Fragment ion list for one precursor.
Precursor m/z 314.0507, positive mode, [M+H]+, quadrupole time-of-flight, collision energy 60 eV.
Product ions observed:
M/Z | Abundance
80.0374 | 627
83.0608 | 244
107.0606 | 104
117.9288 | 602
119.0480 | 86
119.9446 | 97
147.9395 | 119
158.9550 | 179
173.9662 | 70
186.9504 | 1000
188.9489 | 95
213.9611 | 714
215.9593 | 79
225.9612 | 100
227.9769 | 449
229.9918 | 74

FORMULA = C12H16BrN3O2
SMILES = COc1nc(N2CCOC(C3CC3)C2)ncc1Br
NAME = 4-(5-bromo-4-methoxypyrimidin-2-yl)-2-cyclopropylmorpholine
